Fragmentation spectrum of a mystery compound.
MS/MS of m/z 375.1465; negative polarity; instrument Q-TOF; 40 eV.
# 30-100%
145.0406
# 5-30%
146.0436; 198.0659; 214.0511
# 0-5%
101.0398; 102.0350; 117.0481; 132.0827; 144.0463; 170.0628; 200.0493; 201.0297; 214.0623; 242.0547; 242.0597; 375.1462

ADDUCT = [M-H]-
FORMULA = C21H20N4O3
SMILES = CC(NC(=O)c1n[nH]c(=O)c2ccccc12)C(=O)N1c2ccccc2CC1C
NAME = N-[1-(2-methyl-2,3-dihydro-1H-indol-1-yl)-1-oxopropan-2-yl]-4-oxo-3,4-dihydrophthalazine-1-carboxamide
